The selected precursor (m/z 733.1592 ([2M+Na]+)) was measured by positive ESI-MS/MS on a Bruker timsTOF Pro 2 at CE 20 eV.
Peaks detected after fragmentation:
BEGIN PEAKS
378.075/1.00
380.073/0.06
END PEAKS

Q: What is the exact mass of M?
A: 355.0854
Q: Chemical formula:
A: C17H16F3NO2S
